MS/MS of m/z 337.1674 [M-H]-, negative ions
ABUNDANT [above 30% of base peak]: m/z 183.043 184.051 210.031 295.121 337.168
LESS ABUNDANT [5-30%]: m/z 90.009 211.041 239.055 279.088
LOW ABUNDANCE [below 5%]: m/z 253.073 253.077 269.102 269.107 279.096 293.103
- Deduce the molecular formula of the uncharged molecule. C19H22N4O2
- So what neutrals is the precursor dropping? C3H6 (propene) to 295.121
- Identify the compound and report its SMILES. CC1CC1CN(C(=O)c1c[nH]n2c1nc(=O)c1ccccc12)C(C)C
- Instrument: Bruker timsTOF Pro 2
- Energy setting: 40 eV
- CCS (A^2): 183.8
